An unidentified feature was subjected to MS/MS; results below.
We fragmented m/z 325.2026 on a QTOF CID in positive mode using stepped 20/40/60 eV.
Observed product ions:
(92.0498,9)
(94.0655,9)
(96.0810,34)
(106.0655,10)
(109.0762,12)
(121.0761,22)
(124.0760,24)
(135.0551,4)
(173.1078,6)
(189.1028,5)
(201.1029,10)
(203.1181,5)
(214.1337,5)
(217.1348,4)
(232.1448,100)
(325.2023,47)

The [M+H]+ assignment implies a neutral mass of 325.2026 - 1.0073 = 324.1953 Da.
25 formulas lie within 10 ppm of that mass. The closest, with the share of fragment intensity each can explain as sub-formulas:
C19H24N4O +1.0 ppm, 100%
C16H25FN4O2 -2.6 ppm, 94%
C17H29N2O2P -4.1 ppm, 94%
C16H28N4OS -9.4 ppm, 94%
Looks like C19H24N4O is the answer: fragments fit, +1.0 ppm, RDBE 10.
Can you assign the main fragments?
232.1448 C13H18N3O+, loss of C6H7N
201.1029 C12H13N2O+, loss of C7H12N2
124.0760 C7H10NO+, loss of C12H15N3
121.0761 C7H9N2+, loss of C12H16N2O
109.0762 C6H9N2+, loss of C13H16N2O
106.0655 C7H8N+, loss of C12H17N3O
96.0810 C6H10N+, loss of C13H15N3O
94.0655 C6H8N+, loss of C13H17N3O
92.0498 C6H6N+, loss of C13H19N3O
Substructures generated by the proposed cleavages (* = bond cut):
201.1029 *CCC(CC*)C(=O)Nc1ccc(C)cn1
124.0760 *CN1CCC(C(*)=O)CC1
121.0761 *N(*)CCc1ccncc1
109.0762 *Nc1ccc(C)cn1
We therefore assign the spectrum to Cc1ccc(NC(=O)C2CCN(CCc3ccncc3)CC2)nc1, a compound of formula C19H24N4O.
